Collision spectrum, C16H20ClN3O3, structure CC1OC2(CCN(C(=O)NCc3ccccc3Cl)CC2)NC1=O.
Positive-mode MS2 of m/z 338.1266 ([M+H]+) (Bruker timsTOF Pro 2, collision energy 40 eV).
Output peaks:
70.066 74 C4H8N+
72.045 5 C3H6NO+
82.065 100 C5H8N+
99.092 7 C5H11N2+
100.076 20 C5H10NO+
125.016 64 C7H6Cl+
125.072 54 C6H9N2O+
140.026 7 C7H7ClN+
142.087 24 C7H12NO2+
171.114 5 C8H15N2O2+
